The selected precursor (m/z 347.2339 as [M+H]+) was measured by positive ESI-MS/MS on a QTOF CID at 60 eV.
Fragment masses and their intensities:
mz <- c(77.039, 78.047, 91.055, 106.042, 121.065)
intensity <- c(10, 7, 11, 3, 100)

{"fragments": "121.065 C8H9O+; 91.055 C7H7+; 78.047 C6H6+; 77.039 C6H5+", "formula": "C20H30N2O3", "smiles": "COc1ccc(CN2CCCN(C(=O)CC3CCCCO3)CC2)cc1"}
